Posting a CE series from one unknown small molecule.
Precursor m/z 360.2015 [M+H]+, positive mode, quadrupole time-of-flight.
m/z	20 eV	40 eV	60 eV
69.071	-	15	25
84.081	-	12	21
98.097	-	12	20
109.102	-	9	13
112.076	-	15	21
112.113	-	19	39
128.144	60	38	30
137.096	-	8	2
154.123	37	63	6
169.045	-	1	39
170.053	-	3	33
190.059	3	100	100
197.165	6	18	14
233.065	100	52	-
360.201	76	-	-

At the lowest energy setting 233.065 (C8H8F3N4O+) is the base peak; at the highest, 190.059 (C7H7F3N3+) is.
1. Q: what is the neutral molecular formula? C16H24F3N5O
2. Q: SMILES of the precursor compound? CC1(C)CCCN(C(=O)NCCNc2nccc(C(F)(F)F)n2)CC1
